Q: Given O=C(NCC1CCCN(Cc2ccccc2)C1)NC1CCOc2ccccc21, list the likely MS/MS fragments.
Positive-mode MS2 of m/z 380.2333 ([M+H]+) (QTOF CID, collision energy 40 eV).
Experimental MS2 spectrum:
    91.0549 63 <C7H7+>
    96.0814 4 <C6H10N+>
    105.0703 30 <C8H9+>
    133.0653 100 <C9H9O+>
    139.0875 4 <C7H11N2O+>
    188.1437 26 <C13H18N+>
    205.1706 26 <C13H21N2+>
    231.1501 43 <C14H19N2O+>
